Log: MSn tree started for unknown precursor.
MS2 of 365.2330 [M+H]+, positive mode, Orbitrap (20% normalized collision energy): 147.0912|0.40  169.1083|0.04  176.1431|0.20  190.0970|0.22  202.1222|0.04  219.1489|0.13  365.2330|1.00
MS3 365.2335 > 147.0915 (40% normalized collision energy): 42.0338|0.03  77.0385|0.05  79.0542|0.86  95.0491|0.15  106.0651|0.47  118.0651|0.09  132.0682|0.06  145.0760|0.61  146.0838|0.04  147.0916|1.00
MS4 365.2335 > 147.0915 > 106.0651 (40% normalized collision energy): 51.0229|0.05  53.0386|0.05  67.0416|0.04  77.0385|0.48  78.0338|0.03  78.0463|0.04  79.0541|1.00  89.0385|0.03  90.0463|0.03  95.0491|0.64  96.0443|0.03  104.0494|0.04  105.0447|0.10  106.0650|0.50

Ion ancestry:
C22H29N4O+ -(C13H18N2O)-> C9H11N2+ -(C2H3N)-> C7H8N+
What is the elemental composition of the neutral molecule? C22H28N4O. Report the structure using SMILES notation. Cc1ccc(CC2CCCN2C(=O)NC2CCCc3nc(C)ncc32)cc1.
